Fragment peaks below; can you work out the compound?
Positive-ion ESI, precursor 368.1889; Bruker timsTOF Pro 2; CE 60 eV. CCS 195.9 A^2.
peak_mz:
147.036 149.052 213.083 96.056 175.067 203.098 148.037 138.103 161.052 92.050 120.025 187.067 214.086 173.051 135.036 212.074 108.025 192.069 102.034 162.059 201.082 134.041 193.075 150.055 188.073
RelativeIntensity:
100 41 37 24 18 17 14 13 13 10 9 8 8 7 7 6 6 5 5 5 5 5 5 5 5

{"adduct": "[M+H]+", "formula": "C20H22FN5O", "groups": "amide, aniline nitrogen, nitrile, benzene ring, piperidine, pyrazole, aryl fluoride", "smiles": "CC1CC1c1cc(NC(=O)C2CCN(c3ccc(C#N)cc3F)CC2)[nH]n1"}
